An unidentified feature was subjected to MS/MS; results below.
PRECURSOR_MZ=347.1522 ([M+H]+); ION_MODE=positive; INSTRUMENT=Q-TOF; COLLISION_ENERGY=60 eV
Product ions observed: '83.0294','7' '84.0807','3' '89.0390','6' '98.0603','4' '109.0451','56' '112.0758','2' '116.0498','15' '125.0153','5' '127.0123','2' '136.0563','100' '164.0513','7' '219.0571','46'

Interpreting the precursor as [M+H]+ gives M = 347.1522 - 1.0073, i.e. 346.1449 Da.
Taking C17H19FN4O3 from the 69 candidates at 10 ppm (+2.3 ppm error, RDBE 10).
Candidate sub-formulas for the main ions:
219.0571 C11H8FN2O2+, loss of C6H12N2O
109.0451 C7H6F+, loss of C10H14N4O3; fluorobenzyl
98.0603 C5H8NO+, loss of C12H12FN3O2
89.0390 C7H5+, loss of C10H15FN4O3
Each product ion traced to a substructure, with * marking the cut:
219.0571 *C(=O)c1nn(-c2cc(C)ccc2F)cc1O
109.0451 *c1cc(C)ccc1F
89.0390 *c1ccc(C)cc1*
Conclusion: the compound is Cc1ccc(F)c(-n2cc(O)c(C(=O)NC3CCC(=O)N(C)C3)n2)c1, formula C17H19FN4O3.
